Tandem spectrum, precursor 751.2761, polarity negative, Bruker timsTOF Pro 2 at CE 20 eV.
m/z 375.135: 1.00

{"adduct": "[2M-H]-", "formula": "C22H20N2O4", "fragments": "375.135 C22H19N2O4-"}
